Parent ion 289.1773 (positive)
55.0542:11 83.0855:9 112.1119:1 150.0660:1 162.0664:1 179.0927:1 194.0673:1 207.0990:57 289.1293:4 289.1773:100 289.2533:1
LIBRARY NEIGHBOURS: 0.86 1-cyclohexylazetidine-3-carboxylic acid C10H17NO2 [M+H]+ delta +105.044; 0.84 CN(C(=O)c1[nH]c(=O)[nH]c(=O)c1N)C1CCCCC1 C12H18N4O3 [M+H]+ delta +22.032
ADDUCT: [M+H]+
FORMULA: C14H20N6O
SMILES: CN(C(=O)c1n[nH]nc1-c1ccnn1C)C1CC(C)(C)C1
INSTRUMENT: Orbitrap ID-X
COLLISION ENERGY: NCE 20%
